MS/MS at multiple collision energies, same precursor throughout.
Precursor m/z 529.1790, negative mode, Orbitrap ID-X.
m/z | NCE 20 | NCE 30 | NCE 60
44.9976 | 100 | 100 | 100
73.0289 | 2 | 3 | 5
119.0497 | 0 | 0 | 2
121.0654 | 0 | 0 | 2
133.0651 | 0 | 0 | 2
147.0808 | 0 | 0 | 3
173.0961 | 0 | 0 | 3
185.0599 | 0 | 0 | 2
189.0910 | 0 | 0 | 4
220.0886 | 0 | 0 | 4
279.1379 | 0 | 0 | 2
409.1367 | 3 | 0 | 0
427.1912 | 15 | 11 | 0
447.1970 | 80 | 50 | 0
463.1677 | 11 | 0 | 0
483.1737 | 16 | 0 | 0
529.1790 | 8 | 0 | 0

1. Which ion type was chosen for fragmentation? [M+HCOO]-
2. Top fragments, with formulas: 483.1737 C25H30ClF2O5-; 463.1677 C25H29ClFO5-; 447.1970 C25H29F2O5-; 427.1912 C25H28FO5-; 44.9976 CHO2-
3. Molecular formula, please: C25H31ClF2O5
4. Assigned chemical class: Pregnane steroids
5. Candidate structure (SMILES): O=C1C=CC2(C)C(=C1)C(F)CC1C3CC(C)C(OC(=O)CC)(C(=O)CCl)C3(C)CC(O)C12F
6. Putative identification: Halobetasol propionate
